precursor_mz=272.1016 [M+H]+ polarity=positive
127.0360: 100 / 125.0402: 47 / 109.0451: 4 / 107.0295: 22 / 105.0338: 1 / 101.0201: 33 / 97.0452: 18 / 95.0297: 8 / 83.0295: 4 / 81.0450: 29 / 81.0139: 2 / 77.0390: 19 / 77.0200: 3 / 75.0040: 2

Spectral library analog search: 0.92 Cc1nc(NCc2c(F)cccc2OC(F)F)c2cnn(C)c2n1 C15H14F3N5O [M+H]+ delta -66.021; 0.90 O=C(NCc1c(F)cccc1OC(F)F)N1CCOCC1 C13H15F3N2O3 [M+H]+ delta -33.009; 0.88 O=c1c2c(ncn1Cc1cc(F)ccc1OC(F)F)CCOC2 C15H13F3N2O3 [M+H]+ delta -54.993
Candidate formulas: C9H13F4N3O2 (-0.2 ppm), C11H17ClF3NO (-2.8 ppm), C12H12F3N3O (+4.0 ppm); 25 CHNOPSFCl formulas within 10 ppm
Elemental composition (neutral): C12H12F3N3O
Key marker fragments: 109.0451 = fluorobenzyl; 77.0390 = phenyl
Contained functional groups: secondary amine; benzene ring; pyrazole; aryl fluoride
What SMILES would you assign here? Fc1cccc(OC(F)F)c1CNCc1cc[nH]n1
Instrument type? Bruker timsTOF Pro 2
Which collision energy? 60 eV
